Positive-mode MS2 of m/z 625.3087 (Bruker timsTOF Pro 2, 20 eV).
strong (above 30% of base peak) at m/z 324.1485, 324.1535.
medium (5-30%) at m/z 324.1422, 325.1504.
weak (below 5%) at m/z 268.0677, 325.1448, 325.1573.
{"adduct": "[2M+Na]+", "formula": "C17H20FN3O", "fragments": "324.1485 C17H20FN3NaO+", "rdbe": "9"}
